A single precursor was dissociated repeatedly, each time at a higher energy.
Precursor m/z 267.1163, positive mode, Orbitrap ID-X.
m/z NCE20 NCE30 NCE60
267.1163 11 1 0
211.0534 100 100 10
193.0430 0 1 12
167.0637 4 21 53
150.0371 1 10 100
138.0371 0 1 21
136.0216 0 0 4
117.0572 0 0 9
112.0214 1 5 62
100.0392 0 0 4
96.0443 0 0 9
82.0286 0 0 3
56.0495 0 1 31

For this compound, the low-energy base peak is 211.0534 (C9H11N2O2S+) and the high-energy base peak is 150.0371 (C8H8NS+).
1. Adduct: [M+H]+
2. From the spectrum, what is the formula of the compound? C13H18N2O2S
3. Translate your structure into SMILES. CC(C)(C)OC(=O)N1CC(Sc2ccccn2)C1
4. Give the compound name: TERT-BUTYL 3-(PYRIDIN-2-YLTHIO)AZETIDINE-1-CARBOXYLATE
